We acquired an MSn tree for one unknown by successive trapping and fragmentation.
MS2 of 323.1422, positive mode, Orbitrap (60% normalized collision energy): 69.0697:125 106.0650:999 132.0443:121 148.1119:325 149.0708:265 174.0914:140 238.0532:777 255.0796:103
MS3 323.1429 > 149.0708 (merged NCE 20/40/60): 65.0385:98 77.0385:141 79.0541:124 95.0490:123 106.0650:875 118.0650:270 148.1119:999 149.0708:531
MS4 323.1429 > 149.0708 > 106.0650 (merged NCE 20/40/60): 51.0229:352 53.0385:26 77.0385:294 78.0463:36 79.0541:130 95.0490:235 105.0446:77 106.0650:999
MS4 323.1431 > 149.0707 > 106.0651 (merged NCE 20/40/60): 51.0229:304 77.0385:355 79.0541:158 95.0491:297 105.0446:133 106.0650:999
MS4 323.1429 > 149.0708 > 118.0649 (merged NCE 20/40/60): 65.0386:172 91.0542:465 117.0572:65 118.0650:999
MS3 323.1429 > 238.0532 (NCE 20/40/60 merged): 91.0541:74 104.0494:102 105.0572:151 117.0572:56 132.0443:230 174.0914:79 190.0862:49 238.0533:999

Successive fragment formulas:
C16H23N2O3S+ -(C8H14O2S)-> C8H9N2O+ -(CHNO)-> C7H8N+
C16H23N2O3S+ -(C8H14O2S)-> C8H9N2O+ -(CHNO)-> C7H8N+
C16H23N2O3S+ -(C8H14O2S)-> C8H9N2O+ -(HNO)-> C8H8N+
C16H23N2O3S+ -(C5H11N)-> C11H12NO3S+
ADDUCT	[M+H]+
FORMULA	C16H22N2O3S
SMILES	O=C(NC1CCCC1)c1ccc(N2CCCCS2(=O)=O)cc1
